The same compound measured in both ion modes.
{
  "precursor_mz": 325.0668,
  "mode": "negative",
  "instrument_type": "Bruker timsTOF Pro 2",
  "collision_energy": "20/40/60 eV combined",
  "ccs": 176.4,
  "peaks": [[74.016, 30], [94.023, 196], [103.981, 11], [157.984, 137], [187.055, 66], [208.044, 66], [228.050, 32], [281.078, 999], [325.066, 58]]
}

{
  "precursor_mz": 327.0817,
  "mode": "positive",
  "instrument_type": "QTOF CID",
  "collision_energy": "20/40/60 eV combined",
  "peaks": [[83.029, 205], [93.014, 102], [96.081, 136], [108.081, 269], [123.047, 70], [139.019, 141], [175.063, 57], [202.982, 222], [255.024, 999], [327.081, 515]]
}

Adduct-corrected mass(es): 326.0741 from 325.0668 as [M-H]-; 326.0744 from 327.0817 as [M+H]+.
{"formula": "C14H15FN2O4S", "fragments": "from the [M+H]+ precursor, 255.024 C10H8FN2O3S+, 202.982 C7H4FO4S+, 139.019 C7H4FO2+, 108.081 C7H10N+, 96.081 C6H10N+", "smiles": "N#CCCN(CC1CC1)S(=O)(=O)c1ccc(C(=O)O)cc1F", "name": "4-[(2-cyanoethyl)(cyclopropylmethyl)sulfamoyl]-3-fluorobenzoic acid"}
